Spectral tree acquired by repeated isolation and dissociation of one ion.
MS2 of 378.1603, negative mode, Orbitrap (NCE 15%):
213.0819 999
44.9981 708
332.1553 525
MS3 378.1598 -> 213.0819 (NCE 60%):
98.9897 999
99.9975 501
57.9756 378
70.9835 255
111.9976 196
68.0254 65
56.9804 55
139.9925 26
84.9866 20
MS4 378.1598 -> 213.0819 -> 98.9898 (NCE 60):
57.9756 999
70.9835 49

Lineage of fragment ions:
C17H24N5O3S- -(C9H11NO2)-> C8H13N4OS- -(C6H12NO)-> C2HN3S-
The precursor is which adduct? [M+HCOO]-. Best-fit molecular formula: C16H23N5OS. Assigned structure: n1ncn(NCc2ccc(C)cc2)c1SCC(=O)NC(C)(C)C.
